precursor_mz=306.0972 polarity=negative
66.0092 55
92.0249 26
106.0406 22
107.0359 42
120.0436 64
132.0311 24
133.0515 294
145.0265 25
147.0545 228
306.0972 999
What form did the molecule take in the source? [M-H]-
Monoisotopic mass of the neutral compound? 307.1045
Formula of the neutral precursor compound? C14H12F3N5
PRECURSOR_FORMULA: C14H11F3N5-
Formula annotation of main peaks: 147.0545 C6H5N5-; 133.0515 C6H5N4-; 120.0436 C5H4N4-
In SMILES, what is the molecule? Cc1cc(NCc2ccc(C(F)(F)F)cc2)n2ncnc2n1
Instrument: Orbitrap ID-X
Collision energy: stepped or merged NCE 20/45/60
